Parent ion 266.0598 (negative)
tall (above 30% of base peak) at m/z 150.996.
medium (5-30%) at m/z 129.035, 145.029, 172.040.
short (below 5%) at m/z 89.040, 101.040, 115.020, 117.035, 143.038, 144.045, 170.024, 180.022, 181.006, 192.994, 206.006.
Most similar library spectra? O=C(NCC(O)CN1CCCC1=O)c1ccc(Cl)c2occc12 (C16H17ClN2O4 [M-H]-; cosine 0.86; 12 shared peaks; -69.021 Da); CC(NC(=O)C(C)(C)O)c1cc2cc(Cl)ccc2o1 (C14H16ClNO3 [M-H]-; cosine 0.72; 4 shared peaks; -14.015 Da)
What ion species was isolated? [M-H]-
Give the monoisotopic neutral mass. 267.0662
Which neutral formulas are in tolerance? C9H15FNO5P (-0.4 ppm), C8H11F2N3O5 (+1.5 ppm), C13H14ClNO3 (+3.2 ppm), C19H9NO (-5.0 ppm), C10H18ClNO3S (-9.4 ppm); 29 CHNOPSFCl formulas within 10 ppm
What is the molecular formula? C13H14ClNO3
Peak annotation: 150.996 C8H4ClO-, 145.029 C9H5O2-, 129.035 C9H5O-
SMILES: CC(C)(O)CNC(=O)c1ccc(Cl)c2occc12
Instrument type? Bruker timsTOF Pro 2
CE: 40 eV
Collision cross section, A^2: 158.9
